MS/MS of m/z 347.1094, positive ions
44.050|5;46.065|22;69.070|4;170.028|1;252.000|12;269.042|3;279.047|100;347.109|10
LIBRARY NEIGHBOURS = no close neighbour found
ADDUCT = [M+H]+
FORMULA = C14H22N2O4S2
GROUPS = sulfone; aniline nitrogen; sulfonamide; benzene ring
SMILES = CN(C)S(=O)(=O)c1cc(S(C)(=O)=O)ccc1NCC1CCC1
INSTRUMENT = Orbitrap ID-X
COLLISION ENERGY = NCE 15
